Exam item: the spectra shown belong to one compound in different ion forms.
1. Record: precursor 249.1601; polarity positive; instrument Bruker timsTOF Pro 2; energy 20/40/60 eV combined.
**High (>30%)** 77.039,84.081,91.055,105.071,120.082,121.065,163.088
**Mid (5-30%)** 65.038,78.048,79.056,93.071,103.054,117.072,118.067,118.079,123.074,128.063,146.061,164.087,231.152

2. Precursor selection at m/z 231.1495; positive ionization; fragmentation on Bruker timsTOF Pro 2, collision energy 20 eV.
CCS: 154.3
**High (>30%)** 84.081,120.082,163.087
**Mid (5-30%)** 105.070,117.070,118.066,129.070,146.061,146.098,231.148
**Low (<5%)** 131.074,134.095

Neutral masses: 248.1528 from 249.1601 as [M+H]+; 248.1528 from 231.1495 as [M+H-H2O]+.
- Formula: C14H20N2O2
- Top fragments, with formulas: from the [M+H-H2O]+ precursor, 163.087 C9H11N2O+, 120.082 C8H10N+, 118.066 C8H8N+, 105.070 C8H9+, 84.081 C5H10N+
- Give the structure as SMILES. CC1CC(NC(=O)NCc2cccc(CO)c2)C1
